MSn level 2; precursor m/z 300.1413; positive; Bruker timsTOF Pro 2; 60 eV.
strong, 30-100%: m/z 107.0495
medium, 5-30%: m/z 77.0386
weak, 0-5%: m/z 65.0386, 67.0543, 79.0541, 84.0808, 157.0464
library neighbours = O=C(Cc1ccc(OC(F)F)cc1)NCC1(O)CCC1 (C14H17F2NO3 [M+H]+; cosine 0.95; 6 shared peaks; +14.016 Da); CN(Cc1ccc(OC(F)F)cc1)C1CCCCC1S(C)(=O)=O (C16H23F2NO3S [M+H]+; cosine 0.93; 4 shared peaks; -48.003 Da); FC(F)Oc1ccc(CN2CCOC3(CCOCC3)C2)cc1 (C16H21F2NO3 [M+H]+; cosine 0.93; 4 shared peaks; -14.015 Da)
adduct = [M+H]+
neutral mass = 299.1333
candidate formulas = C15H19F2NO3 (+2.4 ppm), C13H21F4NS (+3.1 ppm), C8H22N5O5P (-6.1 ppm); 27 CHNOPSFCl formulas within 10 ppm
formula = C15H19F2NO3
fragments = 157.0464 C8H7F2O+; 107.0495 C7H7O+; 84.0808 C5H10N+; 77.0386 C6H5+; 67.0543 C5H7+
diagnostic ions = 107.0495 = hydroxybenzyl; 77.0386 = phenyl
rdbe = 6
groups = amide; methoxy; benzene ring
smiles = C(=O)(Cc1ccc(OC(F)F)cc1)NC1CCC1COC
